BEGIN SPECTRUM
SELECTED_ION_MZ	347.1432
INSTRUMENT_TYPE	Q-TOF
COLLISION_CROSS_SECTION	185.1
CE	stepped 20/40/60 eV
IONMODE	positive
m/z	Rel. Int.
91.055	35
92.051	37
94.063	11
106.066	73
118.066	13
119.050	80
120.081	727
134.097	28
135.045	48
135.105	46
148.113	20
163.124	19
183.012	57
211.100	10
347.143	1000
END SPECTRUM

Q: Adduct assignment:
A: [M+H]+
Q: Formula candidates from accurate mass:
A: C26H18O (+0.5 ppm), C18H22N2O3S (+2.3 ppm), C12H24F2N2O5S (-4.3 ppm), C19H15FN6 (+4.9 ppm), C12H22ClF3N4O2 (-7.0 ppm); 78 CHNOPSFCl formulas within 10 ppm
Q: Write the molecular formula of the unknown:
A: C18H22N2O3S
Q: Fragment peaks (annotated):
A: 183.012 C8H7O3S+, 135.105 C9H13N+, 120.081 C8H10N+, 119.050 C8H7O+, 106.066 C7H8N+, 92.051 C6H6N+, 91.055 C7H7+
Q: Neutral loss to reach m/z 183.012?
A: C10H16N2
Q: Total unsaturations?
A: 9
Q: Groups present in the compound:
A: sulfonamide, benzene ring, pyridine
Q: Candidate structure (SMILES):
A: CC(C)C(CNS(=O)(=O)c1ccc2c(c1)CCO2)c1cccnc1
